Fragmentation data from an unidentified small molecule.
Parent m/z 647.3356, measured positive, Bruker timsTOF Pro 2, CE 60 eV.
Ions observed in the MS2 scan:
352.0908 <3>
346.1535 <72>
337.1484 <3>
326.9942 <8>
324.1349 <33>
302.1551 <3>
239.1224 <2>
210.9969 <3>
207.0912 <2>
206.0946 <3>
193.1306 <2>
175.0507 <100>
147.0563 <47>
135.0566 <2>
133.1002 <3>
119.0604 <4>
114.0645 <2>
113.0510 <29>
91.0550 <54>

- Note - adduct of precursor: [2M+H]+
- Determine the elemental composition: C19H21N3O2
- functional_groups: amide; nitrile; benzene ring; pyridine
- Deduced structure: CCCC(NC(=O)Cn1ccc(C)c(C#N)c1=O)c1ccccc1
- Any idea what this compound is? 2-(3-cyano-4-methyl-2-oxo-1,2-dihydropyridin-1-yl)-N-(1-phenylbutyl)acetamide
